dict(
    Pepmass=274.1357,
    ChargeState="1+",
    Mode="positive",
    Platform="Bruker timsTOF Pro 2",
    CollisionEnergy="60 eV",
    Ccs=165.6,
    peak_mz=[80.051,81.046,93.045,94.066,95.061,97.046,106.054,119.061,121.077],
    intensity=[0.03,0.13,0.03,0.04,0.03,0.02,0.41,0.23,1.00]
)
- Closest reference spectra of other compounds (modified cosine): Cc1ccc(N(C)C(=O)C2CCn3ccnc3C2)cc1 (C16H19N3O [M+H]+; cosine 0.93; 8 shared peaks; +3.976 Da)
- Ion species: [M+H]+
- Identify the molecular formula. C15H16FN3O
- Which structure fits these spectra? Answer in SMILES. Cc1ccc(F)c(NC(=O)C2CCn3ccnc3C2)c1
